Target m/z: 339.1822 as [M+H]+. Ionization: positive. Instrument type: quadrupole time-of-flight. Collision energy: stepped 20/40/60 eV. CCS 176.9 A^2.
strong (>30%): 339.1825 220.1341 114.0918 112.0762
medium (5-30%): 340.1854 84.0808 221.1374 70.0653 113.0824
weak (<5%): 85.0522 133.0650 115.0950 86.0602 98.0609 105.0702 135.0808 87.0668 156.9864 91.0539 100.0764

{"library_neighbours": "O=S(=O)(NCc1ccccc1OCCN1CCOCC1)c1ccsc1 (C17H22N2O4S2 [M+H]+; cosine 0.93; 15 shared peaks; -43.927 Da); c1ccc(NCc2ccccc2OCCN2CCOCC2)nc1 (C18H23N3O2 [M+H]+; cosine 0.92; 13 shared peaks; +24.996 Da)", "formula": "C19H22N4O2", "groups": "tertiary amine, nitrile, benzene ring, pyridine, morpholine", "smiles": "N#Cc1ccnc(NCc2cccc(OCCN3CCOCC3)c2)c1"}
